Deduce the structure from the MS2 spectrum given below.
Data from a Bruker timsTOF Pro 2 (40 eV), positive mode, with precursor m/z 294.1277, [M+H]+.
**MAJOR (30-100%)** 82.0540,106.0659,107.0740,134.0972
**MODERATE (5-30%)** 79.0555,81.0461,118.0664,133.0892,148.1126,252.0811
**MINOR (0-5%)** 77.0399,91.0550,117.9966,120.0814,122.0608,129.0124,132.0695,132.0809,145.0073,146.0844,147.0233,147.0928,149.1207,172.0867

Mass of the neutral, [M+H]+ basis: 294.1277 - 1.0073 = 293.1204 Da
formula_candidates=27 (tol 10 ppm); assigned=C14H19N3O2S; error=+2.1 ppm; rdbe=7
Product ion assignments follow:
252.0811 C11H14N3O2S+, loss of propene (C3H6)
148.1126 C10H14N+, loss of C4H6N2O2S
134.0972 C9H12N+, loss of C5H8N2O2S
107.0740 C7H9N+, loss of C7H11N2O2S
106.0659 C7H8N+, loss of C7H12N2O2S
82.0540 C4H6N2+, loss of C10H14NO2S
81.0461 C4H5N2+, loss of C10H15NO2S
Taken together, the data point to Cc1ccccc1N(C(C)C)S(=O)(=O)c1cnn(C)c1 (C14H19N3O2S).
